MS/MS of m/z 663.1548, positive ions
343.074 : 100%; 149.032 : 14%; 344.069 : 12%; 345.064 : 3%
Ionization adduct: [2M+Na]+. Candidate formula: C15H16N2O4S. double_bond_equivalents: 9. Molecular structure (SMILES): N(C(=O)c1cc(C)on1)C(CC(=O)O)c1ccc(SC)cc1. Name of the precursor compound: 3-[(5-methyl-1,2-oxazol-3-yl)formamido]-3-[4-(methylsulfanyl)phenyl]propanoic acid. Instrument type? Bruker timsTOF Pro 2. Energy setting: 20/40/60 eV combined. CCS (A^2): 259.8.
